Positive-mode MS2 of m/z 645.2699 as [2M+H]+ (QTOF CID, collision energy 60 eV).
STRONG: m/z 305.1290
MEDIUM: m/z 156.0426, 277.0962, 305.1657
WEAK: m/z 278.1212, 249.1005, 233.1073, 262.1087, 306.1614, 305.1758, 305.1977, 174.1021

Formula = C19H18N2O3
Fragments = 305.1290 C19H17N2O2+, 277.0962 C17H13N2O2+, 249.1005 C16H13N2O+, 233.1073 C16H13N2+, 156.0426 C10H6NO+
Smiles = C(=O)(Nc1ccc(OCC)c(CO)c1)c1cncc2ccccc12
Name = N-[4-ethoxy-3-(hydroxymethyl)phenyl]isoquinoline-4-carboxamide
